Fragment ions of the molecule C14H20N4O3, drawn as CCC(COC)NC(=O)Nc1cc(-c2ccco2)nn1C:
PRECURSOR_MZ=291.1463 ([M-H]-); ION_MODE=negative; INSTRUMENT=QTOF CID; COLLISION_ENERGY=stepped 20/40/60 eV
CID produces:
(111.0691 2)
(118.0300 23)
(147.0446 37)
(162.0671 100)
(258.0736 2)
Collision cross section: 186.2
